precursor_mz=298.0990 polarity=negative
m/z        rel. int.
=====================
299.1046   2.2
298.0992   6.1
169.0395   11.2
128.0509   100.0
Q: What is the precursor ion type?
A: [M-H]-
Q: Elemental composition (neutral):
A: C19H13N3O
Q: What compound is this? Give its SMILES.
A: O=C(Nc1ccc2ncccc2c1)c1cccc2ncccc12
Q: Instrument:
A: Bruker timsTOF Pro 2
Q: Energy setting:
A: 40 eV
Q: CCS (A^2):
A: 172.8
